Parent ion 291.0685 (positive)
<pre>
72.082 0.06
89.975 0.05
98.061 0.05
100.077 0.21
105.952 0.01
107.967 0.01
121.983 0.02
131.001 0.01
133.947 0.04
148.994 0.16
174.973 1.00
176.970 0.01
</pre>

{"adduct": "[M+H]+", "candidate_formulas": "C18H11ClN2 (+0.5 ppm), C13H16F2OS2 (+0.6 ppm), C10H15ClN4O2S (+2.8 ppm), C10H9F3N4O3 (-5.0 ppm); 53 CHNOPSFCl formulas within 10 ppm", "formula": "C10H15ClN4O2S", "fragments": "174.973 C5H4ClN2OS+, 148.994 C4H6ClN2S+, 100.077 C5H10NO+, 98.061 C5H8NO+, 72.082 C4H10N+", "groups": "amide, urea, aryl chloride", "smiles": "Cc1nsc(NC(=O)NCC(C)(C)C(N)=O)c1Cl", "instrument": "Bruker timsTOF Pro 2", "collision_energy": "40 eV", "ccs": "163.0"}
